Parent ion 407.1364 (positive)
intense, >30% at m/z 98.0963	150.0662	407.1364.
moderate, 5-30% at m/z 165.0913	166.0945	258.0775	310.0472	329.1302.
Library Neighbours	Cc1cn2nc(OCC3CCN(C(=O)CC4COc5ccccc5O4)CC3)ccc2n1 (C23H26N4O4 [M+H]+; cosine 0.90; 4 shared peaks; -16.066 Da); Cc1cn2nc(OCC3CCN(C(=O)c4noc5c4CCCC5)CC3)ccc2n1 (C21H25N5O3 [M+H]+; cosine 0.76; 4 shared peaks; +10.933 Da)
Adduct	[M+H]+
Candidate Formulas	C16H21F3N4O3S (+1.2 ppm), C19H29ClFO2PS (-1.8 ppm), C20H24FN2O2PS (+2.7 ppm), C14H27FO10S (-4.4 ppm); 87 CHNOPSFCl formulas within 5 ppm
Formula	C16H21F3N4O3S
Fragments	258.0775 C9H15F3NO2S+, 150.0662 C7H8N3O+, 98.0963 C6H12N+
Smiles	N1(S(=O)(=O)CCC(F)(F)F)CCC(COc2ccc3nc(C)cn3n2)CC1
Instrument	Orbitrap ID-X
Collision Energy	NCE 20
